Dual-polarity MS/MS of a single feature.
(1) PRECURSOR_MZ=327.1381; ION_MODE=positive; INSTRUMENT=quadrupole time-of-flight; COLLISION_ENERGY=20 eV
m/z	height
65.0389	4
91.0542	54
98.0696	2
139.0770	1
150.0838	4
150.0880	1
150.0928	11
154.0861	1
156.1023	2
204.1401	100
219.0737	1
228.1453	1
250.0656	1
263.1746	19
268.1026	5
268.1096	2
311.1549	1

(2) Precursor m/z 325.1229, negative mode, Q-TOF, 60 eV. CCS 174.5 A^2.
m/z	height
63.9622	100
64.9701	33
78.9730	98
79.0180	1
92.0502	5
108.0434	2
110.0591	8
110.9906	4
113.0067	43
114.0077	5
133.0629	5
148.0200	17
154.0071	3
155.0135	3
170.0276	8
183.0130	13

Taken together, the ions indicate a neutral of 326.1308 from 327.1381 as [M+H]+, 326.1302 from 325.1229 as [M-H]-.
{"formula": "C15H22N2O4S", "fragments": "from the [M+H]+ precursor, 268.1026 C13H18NO3S+; 150.0838 C5H14N2OS+; 91.0542 C7H7+; 65.0389 C5H5+", "smiles": "NC(=O)CC(NS(=O)(=O)Cc1ccccc1)C1CCOCC1"}
